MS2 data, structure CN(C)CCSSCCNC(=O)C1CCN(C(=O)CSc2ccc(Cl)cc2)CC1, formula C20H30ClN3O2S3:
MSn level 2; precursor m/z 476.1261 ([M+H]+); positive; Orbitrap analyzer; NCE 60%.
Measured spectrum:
above 30% of base peak:
58.0650 104.0527 112.0756
5-30%:
44.0494 61.0105 82.0649 84.0806 155.1179
below 5%:
94.0650 156.9874 187.0902
